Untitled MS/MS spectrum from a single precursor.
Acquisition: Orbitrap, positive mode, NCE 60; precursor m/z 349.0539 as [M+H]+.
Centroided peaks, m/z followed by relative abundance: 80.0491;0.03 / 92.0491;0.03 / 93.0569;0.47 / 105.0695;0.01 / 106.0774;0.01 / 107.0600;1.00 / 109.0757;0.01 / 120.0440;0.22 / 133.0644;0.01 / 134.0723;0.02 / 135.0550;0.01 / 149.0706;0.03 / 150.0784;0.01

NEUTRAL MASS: 348.0473
PRECURSOR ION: C16H18BrN2O2+
FRAGMENTS: 149.0706 C8H9N2O+; 120.0440 C7H6NO+; 107.0600 C6H7N2+; 93.0569 C6H7N+; 80.0491 C5H6N+
FORMULA: C16H17BrN2O2
RDBE: 9
GROUPS: amide, benzene ring, pyridine, aryl bromide
SMILES: Brc1cc(C)cc(C)c1OCC(=O)NCc1cccnc1
